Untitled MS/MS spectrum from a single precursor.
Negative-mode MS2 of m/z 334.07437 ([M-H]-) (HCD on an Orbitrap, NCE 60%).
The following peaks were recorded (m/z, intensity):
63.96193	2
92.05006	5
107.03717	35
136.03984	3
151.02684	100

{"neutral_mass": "335.0827", "precursor_ion": "C16H16NO5S-", "fragments": "151.02684 C7H5NO3-, 136.03984 C7H6NO2-, 107.03717 C6H5NO-, 92.05006 C6H6N-", "formula": "C16H17NO5S", "rdbe": "9", "groups": "carboxylic acid, methoxy, aniline nitrogen, sulfonamide, benzene ring", "smiles": "COc1ccc(C(=O)O)cc1NS(=O)(=O)CCc1ccccc1"}
